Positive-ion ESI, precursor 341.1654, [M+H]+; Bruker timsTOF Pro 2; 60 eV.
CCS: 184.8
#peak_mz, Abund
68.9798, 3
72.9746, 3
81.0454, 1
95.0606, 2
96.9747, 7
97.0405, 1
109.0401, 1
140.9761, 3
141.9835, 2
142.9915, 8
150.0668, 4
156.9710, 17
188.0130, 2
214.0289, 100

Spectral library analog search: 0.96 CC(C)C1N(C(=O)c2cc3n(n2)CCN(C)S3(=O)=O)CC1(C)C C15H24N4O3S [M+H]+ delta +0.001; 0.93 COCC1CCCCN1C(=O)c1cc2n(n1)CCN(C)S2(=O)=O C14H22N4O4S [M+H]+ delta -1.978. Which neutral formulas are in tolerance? C16H30Cl2O3 (+2.7 ppm), C15H30ClO4P (+3.2 ppm), C15H24N4O3S (+3.6 ppm), C18H20F4N2 (+5.5 ppm), C19H26ClFO2 (-7.1 ppm); 44 CHNOPSFCl formulas within 10 ppm. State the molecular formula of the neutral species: C15H24N4O3S. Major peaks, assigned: 156.9710 C4HN2O3S+; 150.0668 C7H8N3O+; 142.9915 C4H3N2O2S+. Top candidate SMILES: CC(C)CC1CCN(C(=O)c2cc3n(n2)CCN(C)S3(=O)=O)C1.
